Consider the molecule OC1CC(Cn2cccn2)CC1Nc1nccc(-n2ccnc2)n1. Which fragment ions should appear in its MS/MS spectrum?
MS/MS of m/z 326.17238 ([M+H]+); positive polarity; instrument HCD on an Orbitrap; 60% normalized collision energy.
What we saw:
174.07767	10	C8H8N5+
162.07747	46	C7H8N5+
135.06644	7
95.04892	24	C6H7O+
94.03973	16	C4H4N3+
79.05395	100	C6H7+
77.03830	9	C6H5+
69.04445	85	C3H5N2+
